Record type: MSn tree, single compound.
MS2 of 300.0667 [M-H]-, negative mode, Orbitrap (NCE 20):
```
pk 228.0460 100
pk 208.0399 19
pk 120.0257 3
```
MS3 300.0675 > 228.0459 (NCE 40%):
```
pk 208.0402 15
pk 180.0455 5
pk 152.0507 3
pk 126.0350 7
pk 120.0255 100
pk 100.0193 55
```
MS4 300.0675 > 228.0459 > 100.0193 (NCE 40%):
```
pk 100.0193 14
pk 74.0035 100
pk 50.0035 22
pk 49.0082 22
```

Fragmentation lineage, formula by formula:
C16H11FNO4- -(FH5O3)-> C16H6NO- -(C9H4O)-> C7H2N-
Formula: C16H12FNO4
Smiles: CC(Oc1ccc(Oc2ccc(C#N)cc2F)cc1)C(=O)O
Name: Cyhalofop
